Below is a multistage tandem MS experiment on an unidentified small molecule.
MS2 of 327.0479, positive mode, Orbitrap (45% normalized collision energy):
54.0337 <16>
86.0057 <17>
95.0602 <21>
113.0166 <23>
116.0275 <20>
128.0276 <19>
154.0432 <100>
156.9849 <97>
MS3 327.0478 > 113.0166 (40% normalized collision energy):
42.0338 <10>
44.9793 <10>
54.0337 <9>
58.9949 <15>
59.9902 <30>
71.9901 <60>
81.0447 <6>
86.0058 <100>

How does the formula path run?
C13H13ClFN4OS+ -(C9H8ClFN2O)-> C4H5N2S+
State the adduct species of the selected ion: [M+H]+
Give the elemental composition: C13H12ClFN4OS
In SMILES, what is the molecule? Cc1nnc(N2CC(NC(=O)c3cc(F)cc(Cl)c3)C2)s1
